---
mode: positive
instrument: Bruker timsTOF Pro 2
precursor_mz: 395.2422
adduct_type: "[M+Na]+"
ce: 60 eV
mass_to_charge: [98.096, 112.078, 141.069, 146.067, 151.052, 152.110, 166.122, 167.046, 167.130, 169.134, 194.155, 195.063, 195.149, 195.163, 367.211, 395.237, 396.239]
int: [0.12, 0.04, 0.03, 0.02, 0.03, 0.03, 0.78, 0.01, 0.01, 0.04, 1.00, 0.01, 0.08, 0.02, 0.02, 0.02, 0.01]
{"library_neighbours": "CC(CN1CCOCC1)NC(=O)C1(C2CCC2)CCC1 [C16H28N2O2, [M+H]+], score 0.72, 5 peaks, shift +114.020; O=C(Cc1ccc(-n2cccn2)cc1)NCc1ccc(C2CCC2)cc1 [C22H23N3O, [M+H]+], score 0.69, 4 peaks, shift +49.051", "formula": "C21H32N4O2", "fragments": "194.155 C12H20NO+, 166.122 C10H16NO+, 98.096 C6H12N+", "rdbe": "8", "smiles": "O=C(CC1CCC1)Nc1cnn(CC2CCCCN2C(=O)CC2CCC2)c1", "name": "2-cyclobutyl-N-(1-{[1-(2-cyclobutylacetyl)piperidin-2-yl]methyl}-1H-pyrazol-4-yl)acetamide"}
